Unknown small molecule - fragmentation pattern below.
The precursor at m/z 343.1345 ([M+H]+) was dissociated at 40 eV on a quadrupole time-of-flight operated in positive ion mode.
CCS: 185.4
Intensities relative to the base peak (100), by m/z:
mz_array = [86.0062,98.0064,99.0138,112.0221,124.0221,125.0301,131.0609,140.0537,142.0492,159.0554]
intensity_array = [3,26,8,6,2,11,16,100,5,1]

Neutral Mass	342.1263
Precursor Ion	C16H19N6OS+
Formula	C16H18N6OS
Rdbe	11
Smiles	c1csc(C(C)(CC)NC(=O)Cc2ccc(-n3cnnn3)cc2)n1
